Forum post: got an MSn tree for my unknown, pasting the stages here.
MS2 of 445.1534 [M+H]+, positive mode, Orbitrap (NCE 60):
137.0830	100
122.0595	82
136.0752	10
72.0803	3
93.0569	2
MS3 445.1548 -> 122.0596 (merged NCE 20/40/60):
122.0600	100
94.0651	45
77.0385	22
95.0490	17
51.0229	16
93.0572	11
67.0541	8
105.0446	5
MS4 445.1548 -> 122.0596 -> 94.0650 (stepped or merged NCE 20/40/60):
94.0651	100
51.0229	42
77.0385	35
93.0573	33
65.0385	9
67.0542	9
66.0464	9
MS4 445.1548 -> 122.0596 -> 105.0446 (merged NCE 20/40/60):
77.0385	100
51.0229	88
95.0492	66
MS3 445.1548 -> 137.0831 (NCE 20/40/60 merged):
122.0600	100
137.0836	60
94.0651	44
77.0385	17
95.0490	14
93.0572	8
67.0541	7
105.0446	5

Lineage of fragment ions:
C21H25N4O5S+ -(C14H17N3O4S)-> C7H8NO+ -(CO)-> C6H8N+
Empirical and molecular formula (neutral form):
C21H24N4O5S
What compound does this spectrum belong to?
N-(4-METHOXY-2-METHYLPHENYL)-2-METHYL-5-[4-(PYRROLIDINE-1-CARBONYL)-1H-PYRAZOL-5-YL]FURAN-3-SULFONAMIDE
Structure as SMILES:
COc1ccc(NS(=O)(=O)c2cc(-c3[nH]ncc3C(=O)N3CCCC3)oc2C)c(C)c1
